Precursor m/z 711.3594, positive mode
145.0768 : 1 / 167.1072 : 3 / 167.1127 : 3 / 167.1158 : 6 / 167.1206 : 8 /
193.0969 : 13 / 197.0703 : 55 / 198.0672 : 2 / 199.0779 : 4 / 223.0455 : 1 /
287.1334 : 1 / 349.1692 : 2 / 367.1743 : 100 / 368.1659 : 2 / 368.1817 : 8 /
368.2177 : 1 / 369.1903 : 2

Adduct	[2M+Na]+
Formula	C18H24N4O3
Fragments	367.1743 C18H24N4NaO3+; 167.1158 C7H16N2NaO+
Rdbe	9
Smiles	CCC(C)NC(=O)CCNC(=O)NCc1cc(-c2ccccc2)no1
Instrument	Bruker timsTOF Pro 2
Collision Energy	60 eV
Ccs	261.6
